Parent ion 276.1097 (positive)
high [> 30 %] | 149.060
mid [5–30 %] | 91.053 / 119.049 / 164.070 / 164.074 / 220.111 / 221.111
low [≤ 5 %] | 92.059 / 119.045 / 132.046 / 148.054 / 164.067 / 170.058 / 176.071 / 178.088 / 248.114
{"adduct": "[M+H]+", "neutral_mass": "275.1018", "candidate_formulas": "C9H14FN5O4 (-2.0 ppm), C12H13N5O3 (+2.1 ppm), C9H19F2NO4S (+7.8 ppm); 23 CHNOPSFCl formulas within 10 ppm", "formula": "C12H13N5O3", "fragments": "178.088 C10H12NO2+; 149.060 C9H9O2+; 119.049 C8H7O+", "smiles": "c1cc2c(cc1CCNC(=O)Cn1cnnn1)OCO2", "instrument": "Bruker timsTOF Pro 2", "collision_energy": "20 eV", "ccs": "157.3"}
